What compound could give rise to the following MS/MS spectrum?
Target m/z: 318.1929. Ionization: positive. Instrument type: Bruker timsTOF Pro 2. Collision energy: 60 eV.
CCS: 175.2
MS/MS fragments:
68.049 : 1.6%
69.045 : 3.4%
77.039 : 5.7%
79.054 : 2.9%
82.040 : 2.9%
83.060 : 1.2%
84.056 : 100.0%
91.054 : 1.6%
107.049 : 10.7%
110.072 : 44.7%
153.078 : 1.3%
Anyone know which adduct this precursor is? [M+H]+
Best-fit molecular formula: C16H23N5O2
Translate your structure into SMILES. CCCOc1cccc(CNC(=O)NC(C)c2nncn2C)c1
